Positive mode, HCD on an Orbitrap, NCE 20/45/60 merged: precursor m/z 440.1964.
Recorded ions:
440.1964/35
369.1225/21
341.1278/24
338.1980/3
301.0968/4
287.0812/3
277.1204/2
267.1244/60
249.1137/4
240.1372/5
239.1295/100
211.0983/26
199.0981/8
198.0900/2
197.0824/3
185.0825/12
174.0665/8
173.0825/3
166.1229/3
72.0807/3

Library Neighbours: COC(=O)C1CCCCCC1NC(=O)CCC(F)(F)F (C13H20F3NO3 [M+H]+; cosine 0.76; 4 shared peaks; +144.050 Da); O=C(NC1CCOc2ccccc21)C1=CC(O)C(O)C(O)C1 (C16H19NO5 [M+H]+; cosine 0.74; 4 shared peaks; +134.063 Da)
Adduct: [M+H]+
Formula: C22H26ClN7O
Precursor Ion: C22H27ClN7O+
Neutral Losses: C4H9N (pyrrolidine) to 369.1225
Smiles: O=C(C1CCCN(c2ccc3[nH]c(C4(n5cc(Cl)cn5)CC4)nc3n2)C1)N1CCCC1
